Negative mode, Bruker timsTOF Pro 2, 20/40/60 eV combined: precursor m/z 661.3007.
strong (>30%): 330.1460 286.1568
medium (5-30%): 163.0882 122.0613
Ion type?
[2M-H]-
Elemental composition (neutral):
C17H21N3O4
For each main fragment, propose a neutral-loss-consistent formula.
330.1460 C17H20N3O4-; 286.1568 C16H20N3O2-; 163.0882 C9H11N2O-; 122.0613 C7H8NO-
Calculate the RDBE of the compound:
9
Structure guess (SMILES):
COc1cc(NC(=O)CCc2c(C)nn(C)c2C)ccc1C(=O)O
Putative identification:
2-methoxy-4-[3-(1,3,5-trimethyl-1H-pyrazol-4-yl)propanamido]benzoic acid
